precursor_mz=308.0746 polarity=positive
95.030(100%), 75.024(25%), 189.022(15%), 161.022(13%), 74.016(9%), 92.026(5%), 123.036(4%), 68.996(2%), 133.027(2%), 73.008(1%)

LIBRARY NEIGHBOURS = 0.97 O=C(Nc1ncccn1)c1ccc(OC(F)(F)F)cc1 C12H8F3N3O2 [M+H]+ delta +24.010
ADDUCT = [M+H]+
CANDIDATE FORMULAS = C9H15FN5O2PS (+1.7 ppm), C12H12F3NO5 (+1.8 ppm), C15H12ClF2N3 (-4.7 ppm), C12H16Cl2FN3O (+6.1 ppm), C13H13F4NOS (+6.3 ppm); 63 CHNOPSFCl formulas within 10 ppm
FORMULA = C12H12F3NO5
FRAGMENTS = 161.022 C7H4F3O+
SMILES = CC(O)(CNC(=O)c1cccc(OC(F)(F)F)c1)C(=O)O
INSTRUMENT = Bruker timsTOF Pro 2
COLLISION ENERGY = 60 eV
CCS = 164.7
